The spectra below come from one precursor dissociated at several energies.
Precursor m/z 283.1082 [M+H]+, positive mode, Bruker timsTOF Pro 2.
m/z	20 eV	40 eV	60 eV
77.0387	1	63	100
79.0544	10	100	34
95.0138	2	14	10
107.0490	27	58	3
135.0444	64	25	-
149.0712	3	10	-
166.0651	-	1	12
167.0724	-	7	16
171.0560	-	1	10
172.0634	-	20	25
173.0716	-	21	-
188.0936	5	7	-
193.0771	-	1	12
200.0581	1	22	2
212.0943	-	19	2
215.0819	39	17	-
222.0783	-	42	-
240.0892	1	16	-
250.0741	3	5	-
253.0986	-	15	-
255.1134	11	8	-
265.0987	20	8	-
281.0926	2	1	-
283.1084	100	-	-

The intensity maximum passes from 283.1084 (C16H15N2O3+) at low energy to 77.0387 (C6H5+) at high energy.
fragments: 265.0987 C16H13N2O2+; 255.1134 C15H15N2O2+; 253.0986 C15H13N2O2+; 240.0892 C14H12N2O2+; 222.0783 C14H10N2O+; 215.0819 C12H11N2O2+; 212.0943 C13H12N2O+; 200.0581 C11H8N2O2+
formula: C16H14N2O3
smiles: COc1ccc(-c2noc(C3CC3c3ccco3)n2)cc1
